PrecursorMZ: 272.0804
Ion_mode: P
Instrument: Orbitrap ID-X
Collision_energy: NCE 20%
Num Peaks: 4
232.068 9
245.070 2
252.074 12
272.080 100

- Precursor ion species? [M+H]+
- Determine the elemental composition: C12H9F4N3
- Note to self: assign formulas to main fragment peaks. 252.074 C12H9F3N3+; 232.068 C12H8F2N3+
- Which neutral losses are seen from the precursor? FH (hydrogen fluoride) to 252.074
- double_bond_equivalents: 8
- Identity: 6-fluoro-N-[(1R,2R)-2-(trifluoromethyl)cyclopropyl]quinazolin-4-amine
- SMILES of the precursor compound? Fc1ccc2ncnc(NC3CC3C(F)(F)F)c2c1
